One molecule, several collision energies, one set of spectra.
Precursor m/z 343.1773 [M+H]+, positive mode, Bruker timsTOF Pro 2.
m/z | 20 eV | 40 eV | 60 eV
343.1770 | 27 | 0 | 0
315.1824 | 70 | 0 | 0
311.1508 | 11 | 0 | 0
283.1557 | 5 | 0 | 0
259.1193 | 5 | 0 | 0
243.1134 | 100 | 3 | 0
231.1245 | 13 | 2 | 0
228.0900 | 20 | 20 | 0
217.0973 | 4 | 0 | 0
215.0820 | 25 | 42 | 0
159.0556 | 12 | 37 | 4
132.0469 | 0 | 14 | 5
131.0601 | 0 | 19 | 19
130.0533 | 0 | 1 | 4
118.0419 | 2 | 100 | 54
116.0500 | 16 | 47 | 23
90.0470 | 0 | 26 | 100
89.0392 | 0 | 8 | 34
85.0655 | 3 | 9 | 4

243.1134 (C14H15N2O2+) dominates at low energy and 90.0470 (C7H6+) at high energy.
fragments	315.1824 C17H23N4O2+, 311.1508 C17H19N4O2+, 243.1134 C14H15N2O2+, 231.1245 C12H15N4O+, 228.0900 C13H12N2O2+, 215.0820 C12H11N2O2+, 159.0556 C9H7N2O+, 131.0601 C8H7N2+
formula	C18H22N4O3
name	4-({4-[3-(1-methoxycyclobutyl)-1,2,4-oxadiazol-5-yl]phenyl}methyl)piperazin-2-one
smiles	COC1(c2noc(-c3ccc(CN4CCNC(=O)C4)cc3)n2)CCC1
